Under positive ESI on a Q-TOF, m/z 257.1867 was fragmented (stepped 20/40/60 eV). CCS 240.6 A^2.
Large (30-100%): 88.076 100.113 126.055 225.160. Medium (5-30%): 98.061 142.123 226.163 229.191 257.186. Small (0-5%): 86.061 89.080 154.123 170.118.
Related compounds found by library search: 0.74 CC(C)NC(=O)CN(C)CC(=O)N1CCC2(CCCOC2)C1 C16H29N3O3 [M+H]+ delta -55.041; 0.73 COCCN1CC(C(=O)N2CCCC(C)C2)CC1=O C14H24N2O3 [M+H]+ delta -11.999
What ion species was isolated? [M+H]+
Possible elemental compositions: C13H24N2O3 (+2.9 ppm), C11H21FN6 (-6.8 ppm), C13H24F4 (-7.8 ppm)
Identify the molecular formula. C13H24N2O3
MS2 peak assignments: 225.160 C12H21N2O2+, 100.113 C6H14N+, 88.076 C4H10NO+
Structure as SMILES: N1C(=O)CCN(CCOC)C(=O)C1CC(C)(C)C
